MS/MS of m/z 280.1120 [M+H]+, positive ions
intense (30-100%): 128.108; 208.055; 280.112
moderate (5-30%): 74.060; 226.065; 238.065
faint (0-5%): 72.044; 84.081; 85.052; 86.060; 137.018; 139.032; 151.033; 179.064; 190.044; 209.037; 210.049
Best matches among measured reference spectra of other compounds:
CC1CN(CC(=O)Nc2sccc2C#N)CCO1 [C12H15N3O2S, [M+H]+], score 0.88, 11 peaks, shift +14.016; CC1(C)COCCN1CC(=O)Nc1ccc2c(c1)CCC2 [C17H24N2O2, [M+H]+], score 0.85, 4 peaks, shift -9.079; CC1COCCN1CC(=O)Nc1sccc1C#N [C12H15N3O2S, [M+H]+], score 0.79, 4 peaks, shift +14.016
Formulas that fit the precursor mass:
C11H11F2N7 (+1.2 ppm), C13H17N3O2S (+2.1 ppm), C8H12F3N7O (-2.9 ppm), C12H19ClFNO3 (+3.5 ppm); 23 CHNOPSFCl formulas within 10 ppm
Best-fit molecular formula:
C13H17N3O2S
Composition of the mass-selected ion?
C13H18N3O2S+
Q: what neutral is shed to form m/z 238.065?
C3H6
Inferred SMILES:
CCC1CN(CC(=O)Nc2sccc2C#N)CCO1
Instrument:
Bruker timsTOF Pro 2
Which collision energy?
20 eV
CCS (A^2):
164.7
